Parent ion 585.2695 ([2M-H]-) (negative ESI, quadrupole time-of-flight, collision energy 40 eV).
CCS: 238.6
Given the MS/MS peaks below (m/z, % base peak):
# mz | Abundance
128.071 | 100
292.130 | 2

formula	C14H19N3O4
fragments	128.071 C6H10NO2-
rdbe	7
smiles	COc1ccc(NC(=O)N2CCC(C)(C(=O)O)C2)c(C)n1
